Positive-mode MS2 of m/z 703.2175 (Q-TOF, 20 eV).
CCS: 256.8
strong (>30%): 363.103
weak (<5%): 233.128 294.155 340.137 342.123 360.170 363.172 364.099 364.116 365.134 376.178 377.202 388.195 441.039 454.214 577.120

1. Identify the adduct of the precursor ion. [2M+Na]+
2. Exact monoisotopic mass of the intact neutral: 340.1136
3. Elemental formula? C18H14F2N4O
4. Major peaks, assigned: 363.103 C18H14F2N4NaO+
5. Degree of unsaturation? 13
